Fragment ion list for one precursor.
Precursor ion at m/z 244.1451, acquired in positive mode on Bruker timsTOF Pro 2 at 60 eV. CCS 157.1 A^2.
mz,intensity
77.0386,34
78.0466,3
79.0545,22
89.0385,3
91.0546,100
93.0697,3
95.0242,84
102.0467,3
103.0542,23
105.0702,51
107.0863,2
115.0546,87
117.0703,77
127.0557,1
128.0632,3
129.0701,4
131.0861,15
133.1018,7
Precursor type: [M+H]+. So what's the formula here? C14H17N3O. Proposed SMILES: Cc1cc(C)cc(CCNC(=O)c2cc[nH]n2)c1.
